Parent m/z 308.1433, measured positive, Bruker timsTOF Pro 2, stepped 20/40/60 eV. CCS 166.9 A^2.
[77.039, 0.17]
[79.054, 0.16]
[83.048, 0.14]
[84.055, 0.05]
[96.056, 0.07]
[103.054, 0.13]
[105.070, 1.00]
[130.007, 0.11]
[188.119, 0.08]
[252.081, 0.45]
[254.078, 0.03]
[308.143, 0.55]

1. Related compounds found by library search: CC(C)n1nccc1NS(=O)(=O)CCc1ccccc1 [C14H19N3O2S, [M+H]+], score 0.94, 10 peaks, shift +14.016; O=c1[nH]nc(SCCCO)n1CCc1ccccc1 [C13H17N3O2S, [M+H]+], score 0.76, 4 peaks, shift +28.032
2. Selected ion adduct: [M+H]+
3. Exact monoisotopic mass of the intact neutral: 307.1354
4. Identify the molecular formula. C15H21N3O2S
5. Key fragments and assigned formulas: 252.081 C11H14N3O2S+, 105.070 C8H9+, 77.039 C6H5+
6. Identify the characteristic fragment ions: 77.039 = phenyl
7. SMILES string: CC(C)Cn1nccc1NS(=O)(=O)CCc1ccccc1
